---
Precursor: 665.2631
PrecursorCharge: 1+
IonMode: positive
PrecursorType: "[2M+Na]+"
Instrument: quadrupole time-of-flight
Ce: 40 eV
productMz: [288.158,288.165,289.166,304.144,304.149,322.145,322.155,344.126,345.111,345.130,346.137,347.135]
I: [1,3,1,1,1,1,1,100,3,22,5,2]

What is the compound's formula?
C20H19NO3
Write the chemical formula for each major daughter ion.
344.126 C20H19NNaO3+
